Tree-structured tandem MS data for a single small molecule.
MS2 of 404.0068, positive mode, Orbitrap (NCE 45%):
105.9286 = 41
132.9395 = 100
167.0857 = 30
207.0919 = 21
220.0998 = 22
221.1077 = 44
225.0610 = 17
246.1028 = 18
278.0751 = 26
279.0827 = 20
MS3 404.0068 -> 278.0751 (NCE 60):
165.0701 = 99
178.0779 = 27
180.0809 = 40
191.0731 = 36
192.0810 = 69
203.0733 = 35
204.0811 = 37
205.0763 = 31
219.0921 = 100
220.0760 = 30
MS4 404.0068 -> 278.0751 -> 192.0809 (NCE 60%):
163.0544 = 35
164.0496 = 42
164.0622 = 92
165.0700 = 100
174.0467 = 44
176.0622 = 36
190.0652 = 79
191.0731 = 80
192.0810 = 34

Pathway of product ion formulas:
C17H15BrN3O2S+ -(CH3BrO2)-> C16H12N3S+
{"adduct": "[M+H]+", "formula": "C17H14BrN3O2S", "smiles": "O=C(O)CSc1nnc(Br)n1-c1ccc(C2CC2)c2ccccc12", "name": "Lesinurad"}
